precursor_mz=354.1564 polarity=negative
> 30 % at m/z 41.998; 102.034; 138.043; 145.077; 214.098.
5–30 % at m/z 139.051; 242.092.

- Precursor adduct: [M-H]-
- MolecularFormula: C18H21N5O3
- Which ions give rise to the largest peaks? 214.098 C12H12N3O-; 145.077 C9H9N2-; 139.051 C6H7N2O2-; 102.034 C7H4N-; 41.998 CNO-
- Elucidated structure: CN1C(=O)NC2(CCN(C(=O)c3cc(C#N)cc(N(C)C)c3)CC2)C1=O
- Which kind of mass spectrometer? Orbitrap ID-X
- Which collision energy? NCE 45
